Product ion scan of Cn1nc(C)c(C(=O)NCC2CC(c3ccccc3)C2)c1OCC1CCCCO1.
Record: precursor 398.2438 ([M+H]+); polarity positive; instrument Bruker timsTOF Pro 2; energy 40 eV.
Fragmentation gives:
| m/z | rel. int. | ion |
|---|---|---|
| 67.055 | 24 | C5H7+ |
| 71.061 | 22 |  |
| 79.055 | 46 | C6H7+ |
| 81.070 | 157 | C6H9+ |
| 91.055 | 436 | C7H7+ |
| 97.065 | 60 | C6H9O+ |
| 99.081 | 290 | C6H11O+ |
| 113.071 | 219 | C5H9N2O+ |
| 138.067 | 566 | C6H8N3O+ |
| 139.050 | 999 | C6H7N2O2+ |
| 141.066 | 68 | C6H9N2O2+ |
| 145.101 | 226 | C11H13+ |
| 157.061 | 33 |  |
| 162.128 | 82 | C11H16N+ |
| 211.145 | 20 | C11H19N2O2+ |
| 300.172 | 21 | C17H22N3O2+ |
